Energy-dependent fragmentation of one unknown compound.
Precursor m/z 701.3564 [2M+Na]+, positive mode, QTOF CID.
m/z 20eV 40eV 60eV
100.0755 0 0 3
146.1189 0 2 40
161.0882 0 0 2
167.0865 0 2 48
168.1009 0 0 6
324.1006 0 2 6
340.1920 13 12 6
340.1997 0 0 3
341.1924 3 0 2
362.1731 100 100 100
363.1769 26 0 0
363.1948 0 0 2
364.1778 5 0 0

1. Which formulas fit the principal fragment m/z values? 362.1731 C21H25NNaO3+, 167.0865 C13H11+, 146.1189 C7H16NO2+
2. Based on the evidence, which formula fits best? C21H25NO3
3. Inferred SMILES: CCOCC1CN(C(=O)C(c2ccccc2)c2ccccc2)CCO1
